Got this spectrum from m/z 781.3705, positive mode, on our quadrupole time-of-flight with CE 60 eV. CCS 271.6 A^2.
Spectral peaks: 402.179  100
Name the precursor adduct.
[2M+Na]+
Which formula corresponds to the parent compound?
C22H25N3O3
